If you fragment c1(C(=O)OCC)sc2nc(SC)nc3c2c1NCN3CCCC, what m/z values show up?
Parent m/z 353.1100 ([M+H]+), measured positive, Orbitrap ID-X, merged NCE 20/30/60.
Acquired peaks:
strong (>30%): 307.0685 353.1102
medium (5-30%): 325.0790 251.0057 265.0213 264.0135 150.0122 223.0110 178.0072
weak (<5%): 203.0025 237.0266 175.0075 249.0263 225.0268
